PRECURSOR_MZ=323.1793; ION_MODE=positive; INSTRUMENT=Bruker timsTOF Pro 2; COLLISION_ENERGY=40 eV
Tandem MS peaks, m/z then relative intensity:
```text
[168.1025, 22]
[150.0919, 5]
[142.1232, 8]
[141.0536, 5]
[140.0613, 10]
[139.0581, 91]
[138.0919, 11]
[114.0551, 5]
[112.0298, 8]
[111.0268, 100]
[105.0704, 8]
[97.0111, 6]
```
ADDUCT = [M+H]+
NEUTRAL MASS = 322.1715
FRAGMENTS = 168.1025 C9H14NO2+; 139.0581 C8H11S+; 111.0268 C6H7S+
FORMULA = C17H26N2O2S
GROUPS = urea, pyrrolidine, thiophene
NAME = N-[1-(5-methylthiophen-3-yl)propyl]-7-oxa-2-azaspiro[4.5]decane-2-carboxamide
SMILES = CCC(NC(=O)N1CCC2(CCCOC2)C1)c1csc(C)c1
